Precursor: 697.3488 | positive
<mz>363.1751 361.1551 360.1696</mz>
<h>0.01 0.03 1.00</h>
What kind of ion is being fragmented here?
[2M+Na]+
Uncharged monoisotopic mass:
337.1790
Provide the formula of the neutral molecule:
C20H23N3O2
Which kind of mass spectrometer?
Bruker timsTOF Pro 2
Which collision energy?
20 eV
CCS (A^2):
282.5
